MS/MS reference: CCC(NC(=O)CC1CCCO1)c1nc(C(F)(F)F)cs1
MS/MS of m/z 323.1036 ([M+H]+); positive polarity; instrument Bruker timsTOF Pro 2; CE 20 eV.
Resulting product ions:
71.0494	29
113.0605	9
130.0869	8
194.0252	85
196.0218	5
211.0517	100
213.0476	5
323.1039	53
